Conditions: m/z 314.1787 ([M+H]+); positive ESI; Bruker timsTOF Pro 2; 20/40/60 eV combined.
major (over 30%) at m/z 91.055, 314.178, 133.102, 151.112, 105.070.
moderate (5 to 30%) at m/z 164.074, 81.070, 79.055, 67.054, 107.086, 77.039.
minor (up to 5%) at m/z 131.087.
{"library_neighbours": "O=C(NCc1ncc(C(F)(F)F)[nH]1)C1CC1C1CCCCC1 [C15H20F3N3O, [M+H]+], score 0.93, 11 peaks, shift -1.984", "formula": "C16H27NO3S", "rdbe": "4", "smiles": "O=C(NCC1CCCCS1(=O)=O)C1CC1C1CCCCC1", "name": "2-cyclohexyl-N-[(1,1-dioxo-1lambda6-thian-2-yl)methyl]cyclopropane-1-carboxamide"}
